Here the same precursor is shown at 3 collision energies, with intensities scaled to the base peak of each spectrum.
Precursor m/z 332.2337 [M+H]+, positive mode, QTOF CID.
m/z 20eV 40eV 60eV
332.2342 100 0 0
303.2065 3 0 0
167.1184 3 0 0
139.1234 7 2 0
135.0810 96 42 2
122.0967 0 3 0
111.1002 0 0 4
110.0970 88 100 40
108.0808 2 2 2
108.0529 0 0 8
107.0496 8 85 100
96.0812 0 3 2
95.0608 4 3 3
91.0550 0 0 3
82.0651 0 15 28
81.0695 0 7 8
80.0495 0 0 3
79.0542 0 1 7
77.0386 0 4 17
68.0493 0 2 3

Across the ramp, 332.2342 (C19H30N3O2+) is the base peak at the low end and 107.0496 (C7H7O+) at the high end.
- Fragmentation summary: 135.0810 C9H11O+; 110.0970 C7H12N+; 107.0496 C7H7O+; 82.0651 C5H8N+; 77.0386 C6H5+
- Neutral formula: C19H29N3O2
- Translate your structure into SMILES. O(CC)c1ccc(CN(C)C(=O)CNC2CCNC23CCC3)cc1
- Common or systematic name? 2-({5-azaspiro[3.4]octan-8-yl}amino)-N-[(4-ethoxyphenyl)methyl]-N-methylacetamide
